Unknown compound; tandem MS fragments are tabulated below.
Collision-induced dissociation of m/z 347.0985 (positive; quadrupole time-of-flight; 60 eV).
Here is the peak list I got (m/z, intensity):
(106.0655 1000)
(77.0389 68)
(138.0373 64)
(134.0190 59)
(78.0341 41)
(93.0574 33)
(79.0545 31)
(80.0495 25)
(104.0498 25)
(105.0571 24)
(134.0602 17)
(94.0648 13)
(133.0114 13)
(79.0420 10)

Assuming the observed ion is [M+H]+, M is 347.0985 - 1.0073 = 346.0912 Da.
Taking C18H19ClN2OS from the 99 candidates at 10 ppm (+1.6 ppm error, RDBE 10).
Explained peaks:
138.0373 C7H8NS+, loss of C11H12ClNO
134.0190 C8H6S+, loss of C10H14ClN2O
106.0655 C7H8N+, loss of C11H12ClNOS
78.0341 C5H4N+, loss of C13H16ClNOS
77.0389 C6H5+, loss of C12H15ClN2OS; phenyl
Fragmentation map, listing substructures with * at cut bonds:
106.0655 *CCc1ccncc1
78.0341 *c1ccncc1
77.0389 *c1ccc(*)cc1
All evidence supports C18H19ClN2OS with the connectivity O=C(CCc1ccncc1)N1CCSCC1c1ccc(Cl)cc1.
